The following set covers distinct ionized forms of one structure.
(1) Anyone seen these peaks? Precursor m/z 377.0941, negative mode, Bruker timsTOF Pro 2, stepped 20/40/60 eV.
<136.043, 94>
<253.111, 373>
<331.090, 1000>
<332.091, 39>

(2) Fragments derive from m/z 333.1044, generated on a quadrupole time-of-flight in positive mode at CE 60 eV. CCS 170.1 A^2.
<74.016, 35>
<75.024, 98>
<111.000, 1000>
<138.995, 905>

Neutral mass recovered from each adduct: 332.0959 from 377.0941 as [M+HCOO]-, 332.0971 from 333.1044 as [M+H]+.
- Anyone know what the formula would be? C14H21ClN2O3S
- Fragmentation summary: from the [M+HCOO]- precursor, 331.090 C14H20ClN2O3S-; 253.111 C13H18ClN2O-; 136.043 C4H10NO2S-
- Output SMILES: CC(C)N(CCCNC(=O)c1ccccc1Cl)S(C)(=O)=O
